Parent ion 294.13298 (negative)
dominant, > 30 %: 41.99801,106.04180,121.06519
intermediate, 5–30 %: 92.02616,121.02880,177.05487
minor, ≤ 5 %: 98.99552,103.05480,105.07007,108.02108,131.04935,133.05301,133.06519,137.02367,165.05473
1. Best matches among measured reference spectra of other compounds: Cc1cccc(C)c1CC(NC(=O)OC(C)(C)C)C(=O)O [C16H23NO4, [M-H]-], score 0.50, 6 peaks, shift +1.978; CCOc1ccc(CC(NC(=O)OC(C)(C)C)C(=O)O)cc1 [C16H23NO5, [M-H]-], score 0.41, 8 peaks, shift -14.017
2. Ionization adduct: [M-H]-
3. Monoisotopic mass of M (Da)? 295.1420
4. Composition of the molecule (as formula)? C15H21NO5
5. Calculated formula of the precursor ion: C15H20NO5-
6. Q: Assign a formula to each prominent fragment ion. 121.06519 C8H9O-; 106.04180 C7H6O-; 41.99801 CNO-
7. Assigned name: Boc-3-Methoxy-L-Phenylalanine
8. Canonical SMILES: O=C(NC(Cc1cccc(OC)c1)C(=O)O)OC(C)(C)C
9. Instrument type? Orbitrap ID-X
10. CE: NCE 60%
